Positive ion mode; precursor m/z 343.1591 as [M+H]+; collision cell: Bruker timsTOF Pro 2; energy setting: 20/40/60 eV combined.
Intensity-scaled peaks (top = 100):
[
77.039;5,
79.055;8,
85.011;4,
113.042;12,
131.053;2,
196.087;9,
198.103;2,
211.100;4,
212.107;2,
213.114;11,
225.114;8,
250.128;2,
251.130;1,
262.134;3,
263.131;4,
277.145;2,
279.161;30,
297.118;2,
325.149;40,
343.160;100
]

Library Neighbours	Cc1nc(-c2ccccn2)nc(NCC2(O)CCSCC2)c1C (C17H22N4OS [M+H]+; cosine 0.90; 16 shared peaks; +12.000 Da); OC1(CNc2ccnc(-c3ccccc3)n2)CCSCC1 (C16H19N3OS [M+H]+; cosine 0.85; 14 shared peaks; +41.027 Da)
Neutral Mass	342.1514
Formula	C18H22N4OS
Fragments	325.149 C18H21N4S+; 279.161 C17H19N4+; 225.114 C13H13N4+; 213.114 C12H13N4+; 196.087 C12H10N3+; 113.042 C6H9S+; 85.011 C4H5S+; 79.055 C6H7+
Groups	alcohol; thioether; pyridine; pyrimidine
Smiles	OC1(CNc2nc(-c3ccccn3)nc3c2CCC3)CCSCC1
Name	4-({[2-(pyridin-2-yl)-5H,6H,7H-cyclopenta[d]pyrimidin-4-yl]amino}methyl)thian-4-ol
